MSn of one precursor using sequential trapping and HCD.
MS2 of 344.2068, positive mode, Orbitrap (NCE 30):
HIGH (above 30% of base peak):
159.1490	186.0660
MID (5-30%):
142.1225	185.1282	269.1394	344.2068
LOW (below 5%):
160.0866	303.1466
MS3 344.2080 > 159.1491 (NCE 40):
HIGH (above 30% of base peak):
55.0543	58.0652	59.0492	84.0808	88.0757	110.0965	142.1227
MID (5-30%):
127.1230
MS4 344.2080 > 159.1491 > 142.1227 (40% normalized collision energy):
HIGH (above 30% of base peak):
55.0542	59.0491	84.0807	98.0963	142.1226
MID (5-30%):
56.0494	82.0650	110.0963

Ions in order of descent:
C18H26N5O2+ -(C10H7N3O)-> C8H19N2O+ -(H3N)-> C8H16NO+
ADDUCT	[M+H]+
FORMULA	C18H25N5O2
SMILES	COCCN1CCC(NC(=O)c2cnn(-c3ccccc3)c2N)CC1
